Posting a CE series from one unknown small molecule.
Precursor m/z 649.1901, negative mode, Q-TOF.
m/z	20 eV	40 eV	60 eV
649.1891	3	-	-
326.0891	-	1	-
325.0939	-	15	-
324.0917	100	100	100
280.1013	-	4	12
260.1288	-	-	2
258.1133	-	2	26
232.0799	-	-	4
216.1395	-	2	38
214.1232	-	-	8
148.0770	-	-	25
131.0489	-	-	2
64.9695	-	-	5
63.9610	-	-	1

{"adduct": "[2M-H]-", "fragments": "324.0917 C15H18NO5S-, 280.1013 C14H18NO3S-, 258.1133 C15H16NO3-, 216.1395 C14H18NO-, 148.0770 C9H10NO-", "formula": "C15H19NO5S", "smiles": "O=C(CCc1ccc(C(=O)O)cc1)NCC1CCS(=O)(=O)C1"}
